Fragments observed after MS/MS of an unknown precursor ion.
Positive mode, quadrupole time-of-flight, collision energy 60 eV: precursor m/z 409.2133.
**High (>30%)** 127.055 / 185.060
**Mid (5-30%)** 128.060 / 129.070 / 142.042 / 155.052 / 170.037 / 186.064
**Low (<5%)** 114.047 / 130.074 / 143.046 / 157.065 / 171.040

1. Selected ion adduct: [M+H]+
2. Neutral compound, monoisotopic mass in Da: 408.2049
3. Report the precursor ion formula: C24H29N2O4+
4. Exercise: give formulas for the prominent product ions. 185.060 C12H9O2+; 170.037 C11H6O2+; 127.055 C10H7+
5. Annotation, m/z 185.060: C12H9O2+
6. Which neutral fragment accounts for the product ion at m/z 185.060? C12H20N2O2
7. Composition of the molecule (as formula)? C24H28N2O4
8. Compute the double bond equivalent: 12
9. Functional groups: amide, methoxy, tertiary amine, benzene ring
10. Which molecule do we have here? N-[2-(3,4-dimethoxyphenyl)-2-(dimethylamino)ethyl]-3-methoxynaphthalene-2-carboxamide
11. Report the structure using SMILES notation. COc1ccc(C(CNC(=O)c2cc3ccccc3cc2OC)N(C)C)cc1OC
